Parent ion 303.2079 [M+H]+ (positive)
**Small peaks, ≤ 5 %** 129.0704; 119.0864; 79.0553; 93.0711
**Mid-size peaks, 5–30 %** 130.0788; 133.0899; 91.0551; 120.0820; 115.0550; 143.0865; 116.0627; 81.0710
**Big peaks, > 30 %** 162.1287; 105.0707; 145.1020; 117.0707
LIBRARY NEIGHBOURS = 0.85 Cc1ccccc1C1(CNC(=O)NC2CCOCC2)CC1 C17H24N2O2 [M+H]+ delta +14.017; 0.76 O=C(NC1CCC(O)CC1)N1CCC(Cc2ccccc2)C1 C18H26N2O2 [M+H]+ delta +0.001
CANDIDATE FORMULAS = C15H27FN2O3 (+0.2 ppm), C18H26N2O2 (+4.0 ppm), C15H30N2O2S (-7.2 ppm), C13H24F2N6 (-8.0 ppm), C11H23FN8O (+9.1 ppm); 13 CHNOPSFCl formulas within 10 ppm
FORMULA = C18H26N2O2
FRAGMENTS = 162.1287 C11H16N+, 145.1020 C11H13+, 133.0899 C9H11N+, 130.0788 C10H10+, 117.0707 C9H9+, 115.0550 C9H7+, 105.0707 C8H9+, 91.0551 C7H7+
SMILES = Cc1ccccc1C1(CNC(=O)NC2CCC(O)CC2)CC1
NAME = 1-(4-hydroxycyclohexyl)-3-{[1-(2-methylphenyl)cyclopropyl]methyl}urea
INSTRUMENT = Bruker timsTOF Pro 2
COLLISION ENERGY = 40 eV
CCS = 176.1
